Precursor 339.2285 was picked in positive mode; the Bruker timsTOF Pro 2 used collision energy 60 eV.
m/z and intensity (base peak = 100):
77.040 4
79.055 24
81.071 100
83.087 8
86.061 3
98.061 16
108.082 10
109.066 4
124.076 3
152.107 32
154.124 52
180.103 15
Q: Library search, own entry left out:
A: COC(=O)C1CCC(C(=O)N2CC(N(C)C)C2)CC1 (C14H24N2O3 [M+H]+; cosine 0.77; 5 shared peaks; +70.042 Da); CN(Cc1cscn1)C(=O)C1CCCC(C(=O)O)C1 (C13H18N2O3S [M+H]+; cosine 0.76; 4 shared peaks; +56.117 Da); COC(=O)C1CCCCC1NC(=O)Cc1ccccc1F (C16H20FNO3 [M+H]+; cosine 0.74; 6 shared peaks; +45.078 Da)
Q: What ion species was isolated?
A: [M+H]+
Q: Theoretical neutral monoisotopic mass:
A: 338.2206
Q: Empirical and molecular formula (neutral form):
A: C18H30N2O4
Q: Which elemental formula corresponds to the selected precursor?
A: C18H31N2O4+
Q: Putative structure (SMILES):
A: COC(=O)C1CCC(C(=O)NCCNC(=O)CC2CCCC2)CC1
